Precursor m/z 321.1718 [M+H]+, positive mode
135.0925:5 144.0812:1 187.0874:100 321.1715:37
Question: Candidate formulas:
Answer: C19H20N4O (+2.5 ppm), C18H24O5 (+6.7 ppm), C15H26ClFN2O2 (-6.7 ppm), C16H30ClO2P (-8.3 ppm), C13H25ClN4O3 (+9.4 ppm); 30 CHNOPSFCl formulas within 10 ppm
Question: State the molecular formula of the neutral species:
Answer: C19H20N4O
Question: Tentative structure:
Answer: Cc1cc(C(=O)NC2CCCc3c2cnn3C)c2ccccc2n1
Question: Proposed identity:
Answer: 2-methyl-N-(1-methyl-4,5,6,7-tetrahydro-1H-indazol-4-yl)quinoline-4-carboxamide
Question: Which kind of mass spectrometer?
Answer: Bruker timsTOF Pro 2
Question: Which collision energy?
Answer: 20 eV
Question: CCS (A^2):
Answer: 184.8
